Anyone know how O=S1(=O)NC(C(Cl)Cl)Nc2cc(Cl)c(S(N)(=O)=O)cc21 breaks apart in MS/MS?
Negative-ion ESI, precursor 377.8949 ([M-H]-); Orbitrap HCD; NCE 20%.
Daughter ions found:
<pre>
(305.9406,100) <C8H5ClN3O4S2->
(241.9792,93) <C8H5ClN3O2S->
(377.8938,2) <C8H7Cl3N3O4S2->
(214.9686,2) <C7H4ClN2O2S->
</pre>
